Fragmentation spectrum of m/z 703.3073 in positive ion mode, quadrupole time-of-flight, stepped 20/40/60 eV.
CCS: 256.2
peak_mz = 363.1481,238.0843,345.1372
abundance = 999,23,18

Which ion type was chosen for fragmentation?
[2M+Na]+
Write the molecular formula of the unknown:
C20H21FN2O2
Any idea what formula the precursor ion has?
C40H42F2N4NaO4+
Title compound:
N-(4-fluoro-2-methylphenyl)-2-(2-oxopiperidin-1-yl)-2-phenylacetamide
Proposed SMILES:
Cc1cc(F)ccc1NC(=O)C(c1ccccc1)N1CCCCC1=O
